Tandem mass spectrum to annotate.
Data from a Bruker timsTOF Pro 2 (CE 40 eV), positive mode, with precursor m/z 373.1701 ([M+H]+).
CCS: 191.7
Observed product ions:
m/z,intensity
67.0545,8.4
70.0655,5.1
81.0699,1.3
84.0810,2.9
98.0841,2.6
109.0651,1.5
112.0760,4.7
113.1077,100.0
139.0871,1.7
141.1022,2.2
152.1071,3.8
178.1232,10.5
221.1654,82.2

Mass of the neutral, [M+H]+ basis: 373.1701 - 1.0073 = 372.1628 Da
There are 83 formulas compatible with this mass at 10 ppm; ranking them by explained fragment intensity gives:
C12H24N10S2 +0.4 ppm, 100%
C17H18F2N8 +1.5 ppm, 100%
C19H24N4O2S +2.2 ppm, 100%
C11H20N10O5 +2.7 ppm, 100%
C15H24N4O7 -4.5 ppm, 100%
Both C19H24N4O2S and C12H24N10S2 annotate the same product ions, yet the formula is C19H24N4O2S (+2.2 ppm, RDBE 10).
Major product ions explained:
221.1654 C13H21N2O+, loss of C6H4N2OS
178.1232 C11H16NO+, loss of C8H9N3OS
113.1077 C6H13N2+, loss of C13H12N2O2S
70.0655 C4H8N+, loss of C15H17N3O2S
67.0545 C5H7+, loss of C14H18N4O2S
Fragment-to-structure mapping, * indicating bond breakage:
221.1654 *C(C)N1CCN(C(=O)CC2C=CCC2)CC1
178.1232 *CCN(CC*)C(=O)CC1C=CCC1
113.1077 *C(C)N1CCN(*)CC1
67.0545 *C1C=CCC1
The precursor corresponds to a C19H24N4O2S species with structure CC(c1nc(-c2cccs2)no1)N1CCN(C(=O)CC2C=CCC2)CC1.
